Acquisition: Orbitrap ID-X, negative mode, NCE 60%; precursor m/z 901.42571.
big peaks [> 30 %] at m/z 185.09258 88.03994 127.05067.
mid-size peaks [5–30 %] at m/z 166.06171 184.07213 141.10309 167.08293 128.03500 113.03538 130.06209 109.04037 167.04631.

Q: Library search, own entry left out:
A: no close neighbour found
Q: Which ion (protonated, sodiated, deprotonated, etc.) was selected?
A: [M-H]-
Q: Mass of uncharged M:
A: 902.4345
Q: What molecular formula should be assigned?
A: C37H62N10O16
Q: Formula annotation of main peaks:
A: 185.09258 C8H13N2O3-; 141.10309 C7H13N2O-; 88.03994 C3H6NO2-
Q: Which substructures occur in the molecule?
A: carboxylic acid, amide, alcohol, primary amine, pyrrolidine
Q: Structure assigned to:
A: Rhodopsin Epitope Tag
Q: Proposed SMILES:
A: C(=O)(NC(C(=O)NC(C)C(=O)N1CCCC1C(=O)NC(C)C(=O)O)C(C)C)C(CCC(N)=O)NC(=O)C(CO)NC(=O)C(NC(=O)C(CCC(=O)O)NC(=O)C(N)C(C)O)C(C)O
